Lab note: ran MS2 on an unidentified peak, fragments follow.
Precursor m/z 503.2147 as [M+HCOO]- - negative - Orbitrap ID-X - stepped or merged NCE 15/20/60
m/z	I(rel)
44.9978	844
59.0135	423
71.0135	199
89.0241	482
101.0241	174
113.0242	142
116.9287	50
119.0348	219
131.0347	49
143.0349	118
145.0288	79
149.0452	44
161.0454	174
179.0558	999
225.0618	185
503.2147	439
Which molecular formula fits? C22H34O10. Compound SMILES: C=C(C(=O)OC)C1CCC2(C)C(OC3OC(CO)C(O)C(O)C3O)CC(=O)C(C)C2C1O.
